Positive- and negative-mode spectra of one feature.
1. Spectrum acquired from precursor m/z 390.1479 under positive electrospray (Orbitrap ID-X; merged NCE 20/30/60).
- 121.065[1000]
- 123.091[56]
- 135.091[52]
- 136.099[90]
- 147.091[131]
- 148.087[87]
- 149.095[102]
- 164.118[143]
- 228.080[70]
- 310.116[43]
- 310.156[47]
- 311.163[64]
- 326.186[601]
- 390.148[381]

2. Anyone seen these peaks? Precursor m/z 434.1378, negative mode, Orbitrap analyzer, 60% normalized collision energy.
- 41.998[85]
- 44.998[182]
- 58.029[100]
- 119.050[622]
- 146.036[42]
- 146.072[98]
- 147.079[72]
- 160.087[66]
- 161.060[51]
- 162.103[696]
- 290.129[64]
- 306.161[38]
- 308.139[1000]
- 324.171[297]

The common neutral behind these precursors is 389.1406 from 390.1479 as [M+H]+, 389.1396 from 434.1378 as [M+HCOO]-.
- Which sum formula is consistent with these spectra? C19H23N3O4S
- Fragment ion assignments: from the [M+HCOO]- precursor, 324.171 C19H22N3O2-; 308.139 C18H18N3O2-; 162.103 C9H12N3-; 119.050 C8H7O-; 58.029 C2H4NO-
- Best-matching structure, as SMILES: COc1ccc(CCC(=O)Nc2cc3c(cc2C)N(C)S(=O)(=O)N3C)cc1
